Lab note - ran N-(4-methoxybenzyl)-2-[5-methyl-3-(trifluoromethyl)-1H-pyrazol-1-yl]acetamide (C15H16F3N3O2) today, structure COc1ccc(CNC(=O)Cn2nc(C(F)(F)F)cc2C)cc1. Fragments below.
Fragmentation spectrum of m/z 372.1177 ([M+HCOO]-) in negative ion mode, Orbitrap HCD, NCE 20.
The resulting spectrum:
44.998 60
163.048 10 C6H6F3N2-
304.022 8
326.112 100 C15H15F3N3O2-
